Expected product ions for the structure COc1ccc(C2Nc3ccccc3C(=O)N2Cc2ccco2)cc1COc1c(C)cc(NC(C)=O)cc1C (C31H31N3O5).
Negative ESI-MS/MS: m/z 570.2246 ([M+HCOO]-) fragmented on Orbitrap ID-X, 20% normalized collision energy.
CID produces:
strong (>30%): 177.0791 [C10H11NO2-] 524.2175 [C31H30N3O5-]
medium (5-30%): 492.1883
weak (<5%): 44.9979
